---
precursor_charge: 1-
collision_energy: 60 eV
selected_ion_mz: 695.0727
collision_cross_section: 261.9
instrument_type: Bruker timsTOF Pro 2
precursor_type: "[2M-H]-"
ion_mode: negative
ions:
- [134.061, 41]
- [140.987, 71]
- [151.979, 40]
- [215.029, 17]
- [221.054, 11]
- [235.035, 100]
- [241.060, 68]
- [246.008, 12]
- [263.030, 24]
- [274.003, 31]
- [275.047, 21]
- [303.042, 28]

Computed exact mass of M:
348.0392
Composition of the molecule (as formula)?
C13H11F3N2O4S
Can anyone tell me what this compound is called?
5-({1-[4-(trifluoromethyl)-1,3-thiazol-2-yl]propyl}carbamoyl)furan-3-carboxylic acid
What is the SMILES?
CCC(NC(=O)c1cc(C(=O)O)co1)c1nc(C(F)(F)F)cs1
